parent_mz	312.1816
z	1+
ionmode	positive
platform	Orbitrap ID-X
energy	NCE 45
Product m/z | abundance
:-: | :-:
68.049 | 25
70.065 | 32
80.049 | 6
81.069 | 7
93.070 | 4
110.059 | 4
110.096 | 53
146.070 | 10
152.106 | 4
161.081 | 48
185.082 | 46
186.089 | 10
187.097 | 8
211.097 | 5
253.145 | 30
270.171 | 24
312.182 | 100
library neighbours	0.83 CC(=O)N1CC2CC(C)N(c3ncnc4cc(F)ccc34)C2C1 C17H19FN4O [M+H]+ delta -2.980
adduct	[M+H]+
candidate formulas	C13H26FNO6 (-0.3 ppm), C17H29NS2 (+0.6 ppm), C17H21N5O (-0.9 ppm), C9H23ClFN9 (-1.8 ppm), C14H30FNOS2 (-3.1 ppm); 10 CHNOPSFCl formulas within 5 ppm
formula	C17H21N5O
fragments	253.145 C15H17N4+, 185.082 C10H9N4+, 161.081 C8H9N4+, 110.096 C7H12N+, 70.065 C4H8N+
rdbe	10
smiles	CC(=O)N1CC2CC(C)N(c3nc(C)nc4cnccc34)C2C1
